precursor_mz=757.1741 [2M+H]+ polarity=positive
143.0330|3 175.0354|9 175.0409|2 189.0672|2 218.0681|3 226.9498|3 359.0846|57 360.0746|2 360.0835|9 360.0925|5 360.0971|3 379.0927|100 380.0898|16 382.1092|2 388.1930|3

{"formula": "C18H13F3N2O4", "smiles": "CN1C(=O)c2ccc(NC(=O)COc3cccc(C(F)(F)F)c3)cc2C1=O", "instrument": "Bruker timsTOF Pro 2", "collision_energy": "20/40/60 eV combined"}
